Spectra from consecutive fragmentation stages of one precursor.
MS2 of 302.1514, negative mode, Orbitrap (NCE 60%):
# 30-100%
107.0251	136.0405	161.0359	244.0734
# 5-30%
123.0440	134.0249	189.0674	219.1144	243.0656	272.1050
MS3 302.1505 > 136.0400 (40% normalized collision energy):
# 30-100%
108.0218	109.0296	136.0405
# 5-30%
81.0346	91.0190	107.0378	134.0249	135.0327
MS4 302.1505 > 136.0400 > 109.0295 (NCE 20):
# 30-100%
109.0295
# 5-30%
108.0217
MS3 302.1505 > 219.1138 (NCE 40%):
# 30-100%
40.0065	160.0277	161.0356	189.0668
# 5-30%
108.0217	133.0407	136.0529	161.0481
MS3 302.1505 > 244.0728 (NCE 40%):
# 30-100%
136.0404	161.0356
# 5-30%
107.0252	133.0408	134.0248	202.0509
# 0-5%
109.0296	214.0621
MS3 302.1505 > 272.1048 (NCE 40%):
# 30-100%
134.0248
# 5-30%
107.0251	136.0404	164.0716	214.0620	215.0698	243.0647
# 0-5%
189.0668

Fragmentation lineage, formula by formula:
C16H20N3O3- -(C4H10)-> C12H10N3O3-
C16H20N3O3- -(C2H6)-> C14H14N3O3-
ADDUCT	[M-H]-
FORMULA	C16H21N3O3
SMILES	CCOc1ccc(CNc2nc(=O)cc(C)[nH]2)cc1OCC
